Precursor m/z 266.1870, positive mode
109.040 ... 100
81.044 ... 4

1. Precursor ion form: [M+H]+
2. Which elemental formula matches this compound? C14H23N3O2
3. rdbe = 5
4. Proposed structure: Cc1nc(C(=O)NCC2CCOC2C(C)(C)C)c[nH]1
5. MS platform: Bruker timsTOF Pro 2
6. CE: 40 eV
7. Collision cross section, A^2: 168.6
